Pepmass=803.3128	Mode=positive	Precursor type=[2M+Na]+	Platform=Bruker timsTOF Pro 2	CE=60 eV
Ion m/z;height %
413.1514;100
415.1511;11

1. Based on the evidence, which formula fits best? C20H26N2O4S
